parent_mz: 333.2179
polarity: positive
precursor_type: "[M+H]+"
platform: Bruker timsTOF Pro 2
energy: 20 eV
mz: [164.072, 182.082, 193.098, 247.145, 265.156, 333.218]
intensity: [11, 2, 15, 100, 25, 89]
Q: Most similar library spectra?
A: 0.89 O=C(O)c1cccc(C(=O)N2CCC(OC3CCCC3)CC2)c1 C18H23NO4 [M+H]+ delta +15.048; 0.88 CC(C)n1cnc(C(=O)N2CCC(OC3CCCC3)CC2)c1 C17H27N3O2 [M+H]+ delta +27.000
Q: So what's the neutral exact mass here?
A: 332.2100
Q: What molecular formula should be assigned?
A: C19H28N2O3
Q: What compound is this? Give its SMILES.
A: O=C(c1coc(C2CCCC2)n1)N1CCC(OC2CCCC2)CC1
